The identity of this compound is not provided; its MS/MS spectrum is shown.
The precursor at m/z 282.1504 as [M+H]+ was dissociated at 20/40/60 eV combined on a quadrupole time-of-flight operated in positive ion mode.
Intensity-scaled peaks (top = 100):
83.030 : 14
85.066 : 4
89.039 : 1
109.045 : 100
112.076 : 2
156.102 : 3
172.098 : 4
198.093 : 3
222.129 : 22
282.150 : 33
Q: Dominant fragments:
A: 222.129 C13H17FNO+; 198.093 C10H13FNO2+; 172.098 C8H14NO3+; 109.045 C7H6F+; 85.066 C5H9O+
Q: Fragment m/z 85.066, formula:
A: C5H9O+
Q: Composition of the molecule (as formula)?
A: C15H20FNO3
Q: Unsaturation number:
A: 6
Q: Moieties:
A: ester; methoxy; tertiary amine; benzene ring; aryl fluoride
Q: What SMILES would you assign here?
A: COC(=O)CN(Cc1cccc(F)c1)CC1CCCO1
